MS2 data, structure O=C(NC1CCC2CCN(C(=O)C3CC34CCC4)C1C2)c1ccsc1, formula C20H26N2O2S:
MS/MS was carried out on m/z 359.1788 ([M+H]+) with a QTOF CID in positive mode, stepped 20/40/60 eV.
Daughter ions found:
{79.055, 19} C6H7+;{81.070, 18} C6H9+;{82.068, 4};{107.086, 9} C8H11+;{109.065, 12} C7H9O+;{110.990, 7} C5H3OS+;{124.113, 39} C8H14N+;{204.139, 9} C13H18NO+;{222.095, 5} C12H16NOS+;{232.170, 18} C15H22NO+;{251.122, 43} C13H19N2OS+;{359.179, 100} C20H27N2O2S+
Ion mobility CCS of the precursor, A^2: 190.8
